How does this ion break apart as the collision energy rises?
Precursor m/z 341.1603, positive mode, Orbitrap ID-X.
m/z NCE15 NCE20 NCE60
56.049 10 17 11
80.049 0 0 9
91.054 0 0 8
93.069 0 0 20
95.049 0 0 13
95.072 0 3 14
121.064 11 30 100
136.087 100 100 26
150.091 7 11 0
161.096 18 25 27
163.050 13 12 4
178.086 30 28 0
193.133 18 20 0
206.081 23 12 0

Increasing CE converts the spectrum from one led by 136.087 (C7H10N3+) to one led by 121.064 (C8H9O+).
Question: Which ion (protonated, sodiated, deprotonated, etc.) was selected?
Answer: [M+H]+
Question: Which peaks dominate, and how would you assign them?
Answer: 178.086 C10H12NO2+; 150.091 C9H12NO+; 136.087 C7H10N3+; 121.064 C8H9O+; 95.072 C6H9N+; 95.049 C6H7O+; 93.069 C7H9+; 56.049 C3H6N+
Question: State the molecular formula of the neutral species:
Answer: C18H20N4O3
Question: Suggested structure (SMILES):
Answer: CCn1cccc1-c1noc(CNC(=O)C(C)Oc2ccccc2)n1
